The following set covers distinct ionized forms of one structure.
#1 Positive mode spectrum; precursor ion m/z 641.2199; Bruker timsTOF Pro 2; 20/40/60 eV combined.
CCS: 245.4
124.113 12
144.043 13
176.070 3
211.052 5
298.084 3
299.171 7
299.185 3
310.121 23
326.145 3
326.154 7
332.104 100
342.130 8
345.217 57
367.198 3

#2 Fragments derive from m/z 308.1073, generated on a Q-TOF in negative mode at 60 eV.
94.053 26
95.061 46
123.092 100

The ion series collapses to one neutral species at 309.1153 from 641.2199 as [2M+Na]+; 309.1146 from 308.1073 as [M-H]-.
MolecularFormula: C14H19N3O3S
MS2 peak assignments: from the [M-H]- precursor, 123.092 C7H11N2-, 95.061 C5H7N2-
Predicted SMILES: CCn1nc(C)c(S(=O)(=O)Nc2c(C)cccc2O)c1C
Name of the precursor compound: 1-ethyl-N-(2-hydroxy-6-methylphenyl)-3,5-dimethyl-1H-pyrazole-4-sulfonamide
